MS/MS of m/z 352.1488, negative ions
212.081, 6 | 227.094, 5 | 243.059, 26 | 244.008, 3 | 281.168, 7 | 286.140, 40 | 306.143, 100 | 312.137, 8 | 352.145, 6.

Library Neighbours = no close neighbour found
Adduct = [M+HCOO]-
Formula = C13H20F3N3O2
Fragments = 306.143 C13H19F3N3O2-
Smiles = CN1CCC(NC(=O)NC2CCCC(C(F)(F)F)C2)C1=O
Name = 3-(1-methyl-2-oxopyrrolidin-3-yl)-1-[3-(trifluoromethyl)cyclohexyl]urea
Instrument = Bruker timsTOF Pro 2
Collision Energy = 20 eV
Ccs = 189.4
